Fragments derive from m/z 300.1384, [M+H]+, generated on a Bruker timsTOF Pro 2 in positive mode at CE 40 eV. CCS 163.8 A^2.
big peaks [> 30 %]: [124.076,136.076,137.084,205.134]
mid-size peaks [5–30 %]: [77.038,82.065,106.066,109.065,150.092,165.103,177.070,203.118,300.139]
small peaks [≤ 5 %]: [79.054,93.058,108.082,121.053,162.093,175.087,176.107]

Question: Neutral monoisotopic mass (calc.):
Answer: 299.1304
Question: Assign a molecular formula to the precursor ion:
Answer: C13H22N3O3S+
Question: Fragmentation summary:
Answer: 205.134 C12H17N2O+; 137.084 C8H11NO+; 136.076 C8H10NO+; 124.076 C7H10NO+; 82.065 C5H8N+
Question: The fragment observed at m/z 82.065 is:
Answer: C5H8N+
Question: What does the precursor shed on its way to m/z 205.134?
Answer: CH5NO2S
Question: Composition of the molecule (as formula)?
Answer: C13H21N3O3S
Question: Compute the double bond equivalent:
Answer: 5
Question: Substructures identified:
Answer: methoxy; tertiary amine; sulfonamide; pyridine; pyrrolidine
Question: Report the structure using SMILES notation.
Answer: CNS(=O)(=O)C1CCN(Cc2cc(OC)cc(C)n2)C1
Question: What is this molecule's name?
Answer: 1-[(4-methoxy-6-methylpyridin-2-yl)methyl]-N-methylpyrrolidine-3-sulfonamide
